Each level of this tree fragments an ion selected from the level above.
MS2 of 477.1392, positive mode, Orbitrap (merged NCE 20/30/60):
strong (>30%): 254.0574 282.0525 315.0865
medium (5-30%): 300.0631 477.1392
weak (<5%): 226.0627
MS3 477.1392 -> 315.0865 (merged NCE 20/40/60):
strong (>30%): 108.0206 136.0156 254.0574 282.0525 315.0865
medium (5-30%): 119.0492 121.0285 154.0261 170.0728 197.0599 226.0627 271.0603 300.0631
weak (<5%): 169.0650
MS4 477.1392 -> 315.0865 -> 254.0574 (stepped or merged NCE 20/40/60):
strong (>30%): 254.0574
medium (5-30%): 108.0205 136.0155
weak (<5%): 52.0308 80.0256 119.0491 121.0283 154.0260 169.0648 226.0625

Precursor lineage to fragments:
C23H25O11+ -(C6H10O5)-> C17H15O6+ -(C2H5O2)-> C15H10O4+
{"adduct": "[M+H]+", "formula": "C23H24O11", "smiles": "COc1cc2oc(-c3ccc(OC4OC(CO)C(O)C(O)C4O)cc3)cc(=O)c2c(O)c1OC", "name": "Cirsimarin"}
